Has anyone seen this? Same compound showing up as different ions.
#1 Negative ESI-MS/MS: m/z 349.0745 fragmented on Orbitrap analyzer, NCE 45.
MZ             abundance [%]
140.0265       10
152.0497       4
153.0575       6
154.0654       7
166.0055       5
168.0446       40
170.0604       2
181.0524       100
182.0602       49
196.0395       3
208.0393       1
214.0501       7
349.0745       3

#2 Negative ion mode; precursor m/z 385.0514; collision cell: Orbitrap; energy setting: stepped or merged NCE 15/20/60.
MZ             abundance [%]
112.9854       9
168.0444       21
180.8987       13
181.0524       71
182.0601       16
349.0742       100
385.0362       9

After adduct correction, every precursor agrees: 350.0818 from 349.0745 as [M-H]-; 350.0820 from 385.0514 as [M+Cl]-.
1. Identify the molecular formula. C20H15ClN2O2
2. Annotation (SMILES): c1cc2c3c(cccc3c1)N(CC(=O)Nc1ccc(Cl)cc1C)C2=O
